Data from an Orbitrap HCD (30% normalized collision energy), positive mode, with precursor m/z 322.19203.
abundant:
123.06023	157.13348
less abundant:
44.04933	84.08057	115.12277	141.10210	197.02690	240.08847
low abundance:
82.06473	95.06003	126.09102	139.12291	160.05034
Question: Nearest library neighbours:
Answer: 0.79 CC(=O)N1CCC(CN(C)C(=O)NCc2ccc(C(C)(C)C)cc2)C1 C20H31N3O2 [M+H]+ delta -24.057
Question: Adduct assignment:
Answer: [M+H]+
Question: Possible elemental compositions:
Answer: C12H25ClFN7 (+1.1 ppm), C17H24FN3O2 (-1.6 ppm), C20H23N3O (+2.0 ppm), C18H28NO2P (-3.2 ppm), C10H24FN9S (-3.7 ppm); 9 CHNOPSFCl formulas within 5 ppm
Question: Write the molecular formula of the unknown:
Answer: C17H24FN3O2
Question: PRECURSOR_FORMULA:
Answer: C17H25FN3O2+
Question: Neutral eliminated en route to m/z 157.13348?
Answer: C9H8FNO
Question: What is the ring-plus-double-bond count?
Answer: 7
Question: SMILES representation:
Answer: C1C(CN(C)C(=O)NCc2ccc(F)c(C)c2)CCN1C(C)=O
